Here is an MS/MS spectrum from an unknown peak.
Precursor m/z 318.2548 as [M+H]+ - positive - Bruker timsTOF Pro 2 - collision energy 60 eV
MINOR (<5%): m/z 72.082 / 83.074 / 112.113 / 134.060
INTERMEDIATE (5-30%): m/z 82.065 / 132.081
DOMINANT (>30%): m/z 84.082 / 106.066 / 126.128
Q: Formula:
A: C19H31N3O
Q: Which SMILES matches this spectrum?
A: CC(C)NC(=O)Cc1ccc(NC2CCN(C(C)C)CC2)cc1
